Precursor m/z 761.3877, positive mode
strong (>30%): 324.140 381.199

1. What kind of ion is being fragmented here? [2M+H]+
2. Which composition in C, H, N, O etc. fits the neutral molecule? C23H25FN2O2
3. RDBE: 12
4. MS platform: Bruker timsTOF Pro 2
5. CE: 40 eV
6. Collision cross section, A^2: 268.9
